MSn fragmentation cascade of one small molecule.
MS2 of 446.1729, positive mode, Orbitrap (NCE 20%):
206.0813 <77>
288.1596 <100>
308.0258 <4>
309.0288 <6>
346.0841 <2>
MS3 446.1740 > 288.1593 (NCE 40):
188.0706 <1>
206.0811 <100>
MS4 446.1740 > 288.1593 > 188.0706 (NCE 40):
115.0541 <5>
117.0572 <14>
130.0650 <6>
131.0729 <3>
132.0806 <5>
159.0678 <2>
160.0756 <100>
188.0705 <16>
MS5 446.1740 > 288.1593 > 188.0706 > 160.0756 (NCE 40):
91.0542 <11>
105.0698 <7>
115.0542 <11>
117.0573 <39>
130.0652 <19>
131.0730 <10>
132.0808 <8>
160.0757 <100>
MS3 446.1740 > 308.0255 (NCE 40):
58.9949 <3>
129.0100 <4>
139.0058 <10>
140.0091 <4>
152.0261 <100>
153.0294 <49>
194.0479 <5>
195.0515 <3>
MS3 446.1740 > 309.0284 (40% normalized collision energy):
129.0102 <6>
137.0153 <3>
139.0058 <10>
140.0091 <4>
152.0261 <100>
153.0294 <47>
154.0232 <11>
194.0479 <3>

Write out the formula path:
C24H29ClNO5+ -(C7H7ClO2)-> C17H22NO3+ -(C6H12O)-> C11H10NO2+ -(CO)-> C10H10NO+
Q: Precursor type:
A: [M+H]+
Q: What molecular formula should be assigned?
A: C24H28ClNO5
Q: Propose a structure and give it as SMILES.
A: COc1cc(C2C(C(=O)OC3CCCCC3)=C(C)NC3=C2C(=O)CCC3)cc(Cl)c1O
